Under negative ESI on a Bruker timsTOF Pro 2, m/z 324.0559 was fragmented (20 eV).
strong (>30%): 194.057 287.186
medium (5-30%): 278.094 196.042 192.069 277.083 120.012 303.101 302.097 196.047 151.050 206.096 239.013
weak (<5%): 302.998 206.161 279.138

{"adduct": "[M-H]-", "neutral_mass": "325.0629", "formula": "C14H13ClFN3O3", "groups": "amide, benzene ring, pyrazole, aryl fluoride, aryl chloride", "smiles": "O=C(NC1COCC1Oc1cn[nH]c1)c1cccc(F)c1Cl"}
